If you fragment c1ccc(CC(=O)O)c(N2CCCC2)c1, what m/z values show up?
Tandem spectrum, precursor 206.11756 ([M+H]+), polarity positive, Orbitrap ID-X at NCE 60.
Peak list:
strong (>30%): 91.05393 118.06490 160.11202
medium (5-30%): 117.05712 130.06497 146.09636 158.09641
weak (<5%): 109.06459 132.08066 144.08067 145.08852 147.10417
